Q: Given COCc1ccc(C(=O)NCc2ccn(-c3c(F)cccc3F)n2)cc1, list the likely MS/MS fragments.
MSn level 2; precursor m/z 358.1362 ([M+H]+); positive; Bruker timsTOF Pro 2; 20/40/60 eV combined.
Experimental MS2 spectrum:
# TALL (above 30% of base peak)
193.0578; 149.0603; 89.0389
# MEDIUM (5-30%)
358.1371; 153.0392; 140.0312
# SHORT (below 5%)
173.0516; 166.0470; 121.0653; 120.0249; 118.0418; 91.0541
CCS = 185.9
